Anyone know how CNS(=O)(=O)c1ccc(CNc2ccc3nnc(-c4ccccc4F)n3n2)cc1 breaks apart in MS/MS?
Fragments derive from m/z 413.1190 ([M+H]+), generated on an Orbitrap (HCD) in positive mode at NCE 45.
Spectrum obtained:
intense, above 30% of base peak: [54.0336 120.0803 215.0724 [C11H8FN4+] 229.0757 289.0883 318.1149 [C18H13FN5+] 319.1227 [C18H14FN5+] 413.1189 [C19H18FN6O2S+]]
moderate, 5-30%: [89.0381 [C7H5+] 90.0458 135.0915 199.0532 [C8H11N2O2S+] 201.0703 211.0786 291.1036 298.1090 [C18H12N5+] 299.1159 [C18H13N5+] 300.1241 [C18H14N5+]]
